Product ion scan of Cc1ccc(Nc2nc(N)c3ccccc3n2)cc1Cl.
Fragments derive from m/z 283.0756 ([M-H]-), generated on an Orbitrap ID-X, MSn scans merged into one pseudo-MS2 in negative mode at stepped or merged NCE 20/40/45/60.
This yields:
TALL, > 30 %: 165.0223 283.0745 | MEDIUM, 5–30 %: 117.0456 129.0455 | SHORT, ≤ 5 %: 128.0378
